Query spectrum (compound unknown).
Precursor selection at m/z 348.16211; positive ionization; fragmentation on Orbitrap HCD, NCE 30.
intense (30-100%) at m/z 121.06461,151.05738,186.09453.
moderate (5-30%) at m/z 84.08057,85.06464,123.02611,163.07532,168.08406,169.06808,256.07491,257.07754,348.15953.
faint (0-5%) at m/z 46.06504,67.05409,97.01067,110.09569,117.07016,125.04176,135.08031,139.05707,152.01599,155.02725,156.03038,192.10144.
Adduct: [M+H]+
Neutral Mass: 347.1555
Formula: C19H25NO3S
Rdbe: 8
Smiles: c1(CCC(=O)NCCC(CCO)c2cccs2)ccc(OC)cc1
